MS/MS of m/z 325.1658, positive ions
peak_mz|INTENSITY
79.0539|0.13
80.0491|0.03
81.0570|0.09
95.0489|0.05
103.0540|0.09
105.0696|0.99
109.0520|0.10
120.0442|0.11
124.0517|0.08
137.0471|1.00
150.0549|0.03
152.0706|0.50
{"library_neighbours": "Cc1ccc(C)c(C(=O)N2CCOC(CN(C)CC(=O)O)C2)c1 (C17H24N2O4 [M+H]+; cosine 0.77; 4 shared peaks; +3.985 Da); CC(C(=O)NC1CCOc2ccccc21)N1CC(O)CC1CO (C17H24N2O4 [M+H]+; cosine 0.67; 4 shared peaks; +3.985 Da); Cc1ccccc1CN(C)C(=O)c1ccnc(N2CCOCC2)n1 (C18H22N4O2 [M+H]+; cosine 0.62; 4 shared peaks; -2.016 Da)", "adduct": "[M+H]+", "formula": "C18H20N4O2", "rdbe": "11", "smiles": "COc1cc(CNn2cnnc2)ccc1OCCc1ccccc1", "name": "N-[3-methoxy-4-(2-phenylethoxy)benzyl]-4H-1,2,4-triazol-4-amine", "instrument": "Orbitrap ID-X", "collision_energy": "NCE 60%"}
